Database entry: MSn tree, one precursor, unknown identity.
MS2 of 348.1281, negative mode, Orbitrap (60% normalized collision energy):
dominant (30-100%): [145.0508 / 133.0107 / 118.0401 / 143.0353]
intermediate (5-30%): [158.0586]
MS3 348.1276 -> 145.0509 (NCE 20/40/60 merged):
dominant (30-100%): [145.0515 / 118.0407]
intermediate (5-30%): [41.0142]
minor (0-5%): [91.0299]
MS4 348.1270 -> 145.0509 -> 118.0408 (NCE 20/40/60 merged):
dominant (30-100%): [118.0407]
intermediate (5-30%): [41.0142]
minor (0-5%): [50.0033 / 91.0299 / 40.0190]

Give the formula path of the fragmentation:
C19H18N5S- -(C12H13NS)-> C7H5N4- -(CHN)-> C6H4N3-
Adduct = [M-H]-
Formula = C19H19N5S
Smiles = CN(C)C(CNc1ncnc2cnccc12)c1csc2ccccc12
